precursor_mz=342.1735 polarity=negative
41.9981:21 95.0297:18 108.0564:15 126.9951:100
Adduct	[M-H]-
Formula	C18H22FN5O
Instrument	Orbitrap ID-X
Collision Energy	60% (normalized)
